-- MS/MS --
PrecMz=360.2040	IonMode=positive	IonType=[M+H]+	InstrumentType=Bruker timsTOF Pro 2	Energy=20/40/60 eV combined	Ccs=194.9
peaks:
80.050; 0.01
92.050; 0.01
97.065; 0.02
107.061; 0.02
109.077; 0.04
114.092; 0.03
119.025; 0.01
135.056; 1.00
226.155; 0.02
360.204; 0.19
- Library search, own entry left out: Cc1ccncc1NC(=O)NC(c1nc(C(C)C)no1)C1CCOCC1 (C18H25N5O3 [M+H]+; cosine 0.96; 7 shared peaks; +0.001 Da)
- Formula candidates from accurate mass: C10H27ClFN9O2 (+1.9 ppm), C18H25N5O3 (+2.7 ppm), C13H26ClN9O (+5.1 ppm), C11H30FN7OS2 (+8.3 ppm), C15H27ClFN7 (-9.3 ppm); 40 CHNOPSFCl formulas within 10 ppm
- So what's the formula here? C18H25N5O3
- Key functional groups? urea, pyridine
- Suggested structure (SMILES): Cc1cncc(NC(=O)NC(c2nc(C(C)C)no2)C2CCOCC2)c1
